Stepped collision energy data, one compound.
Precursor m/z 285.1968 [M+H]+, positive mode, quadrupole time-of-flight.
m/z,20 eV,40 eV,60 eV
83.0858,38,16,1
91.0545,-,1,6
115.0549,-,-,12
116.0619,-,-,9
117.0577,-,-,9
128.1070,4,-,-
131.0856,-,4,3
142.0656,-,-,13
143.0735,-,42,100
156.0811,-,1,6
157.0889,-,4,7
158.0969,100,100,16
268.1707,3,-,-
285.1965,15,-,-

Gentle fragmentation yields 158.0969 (C11H12N+) as the main ion, while stronger fragmentation makes 143.0735 (C10H9N+) the main ion.
Which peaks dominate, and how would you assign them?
158.0969 C11H12N+; 143.0735 C10H9N+; 142.0656 C10H8N+; 115.0549 C9H7+; 83.0858 C6H11+
Q: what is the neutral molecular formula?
C18H24N2O
Top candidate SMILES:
CCC1(C(=O)NCCc2c[nH]c3cccc(C)c23)CCC1
